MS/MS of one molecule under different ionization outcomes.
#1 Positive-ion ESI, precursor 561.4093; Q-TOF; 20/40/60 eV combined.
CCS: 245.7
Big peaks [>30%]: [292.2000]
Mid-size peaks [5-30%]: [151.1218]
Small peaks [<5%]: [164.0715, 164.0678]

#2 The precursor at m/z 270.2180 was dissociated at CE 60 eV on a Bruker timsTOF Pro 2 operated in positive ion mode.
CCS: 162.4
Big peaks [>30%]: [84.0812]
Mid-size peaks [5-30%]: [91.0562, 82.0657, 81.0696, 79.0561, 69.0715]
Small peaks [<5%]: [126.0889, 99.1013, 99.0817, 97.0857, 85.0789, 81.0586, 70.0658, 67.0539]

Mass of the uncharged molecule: 269.2100 from 561.4093 as [2M+Na]+; 269.2107 from 270.2180 as [M+H]+.
{"formula": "C14H27N3O2", "fragments": "from the [2M+Na]+ precursor, 292.2000 C14H27N3NaO2+, 164.0715 C9H10NO2+, 164.0678 C7H11NNaO2+, 151.1218 C9H15N2+", "smiles": "CC(NC(=O)N1CCC(CN(C)C)C1)C1CCOC1"}
